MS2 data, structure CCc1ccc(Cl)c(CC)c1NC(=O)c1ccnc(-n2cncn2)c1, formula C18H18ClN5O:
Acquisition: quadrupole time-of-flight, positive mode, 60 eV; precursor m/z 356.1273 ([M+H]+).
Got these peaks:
254.0610[40]
240.0448[32]
239.0381[39]
234.1156[32]
219.0921[81]
205.0766[43]
136.0512[28]
119.0485[100]
118.0406[37]
94.0296[39]
91.0295[39]
78.0348[73]
Ion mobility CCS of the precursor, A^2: 197.4
